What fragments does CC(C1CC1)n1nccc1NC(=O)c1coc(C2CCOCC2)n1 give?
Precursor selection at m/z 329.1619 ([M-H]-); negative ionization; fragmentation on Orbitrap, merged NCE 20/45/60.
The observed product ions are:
82.0409  2
108.0203  4
119.0358  3
149.0469  10
152.0717  26
261.1001  4
274.1567  4
329.1618  100
